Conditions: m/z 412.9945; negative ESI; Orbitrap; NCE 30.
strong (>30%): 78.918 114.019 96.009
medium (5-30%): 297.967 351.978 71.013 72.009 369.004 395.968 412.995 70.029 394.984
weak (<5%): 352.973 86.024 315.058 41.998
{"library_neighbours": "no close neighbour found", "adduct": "[M-H]-", "formula": "C16H13BrF2N2O4", "precursor_ion": "C16H12BrF2N2O4-", "fragments": "351.978 C15H9BrF2NO2-; 114.019 C4H4NO3-; 96.009 C4H2NO2-; 78.918 Br-; 71.013 C3H3O2-", "smiles": "NC(CC(=O)Nc1ccc(Oc2cc(F)c(F)cc2Br)cc1)C(=O)O"}
